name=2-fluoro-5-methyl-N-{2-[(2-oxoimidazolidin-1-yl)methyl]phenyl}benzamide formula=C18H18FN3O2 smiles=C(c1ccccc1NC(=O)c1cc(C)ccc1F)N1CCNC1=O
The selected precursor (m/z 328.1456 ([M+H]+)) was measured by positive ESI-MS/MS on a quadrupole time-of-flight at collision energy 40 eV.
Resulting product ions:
132.045 / 100%
137.041 / 69% [C8H6FO+]
109.046 / 8% [C7H6F+]
99.056 / 6% [C4H7N2O+]
226.103 / 5% [C15H13FN+]
242.099 / 2% [C15H13FNO+]
106.066 / 2%
104.051 / 2%
CCS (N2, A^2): 175.9
